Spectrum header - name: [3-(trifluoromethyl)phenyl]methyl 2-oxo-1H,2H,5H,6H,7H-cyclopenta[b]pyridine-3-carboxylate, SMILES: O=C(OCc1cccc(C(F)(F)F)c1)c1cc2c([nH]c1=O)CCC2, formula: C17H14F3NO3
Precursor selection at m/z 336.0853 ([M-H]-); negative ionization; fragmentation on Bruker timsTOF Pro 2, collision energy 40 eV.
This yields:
m/z	Abund [%]
131.0373	5
132.0456	75
133.0530	18
145.0269	3
146.0613	3
176.0354	100
177.0429	51
232.0762	3
249.0900	7
252.0834	3
262.0514	2
272.0898	5
276.0644	5
277.0721	2
290.0795	3
292.0948	11
Collision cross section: 174.9
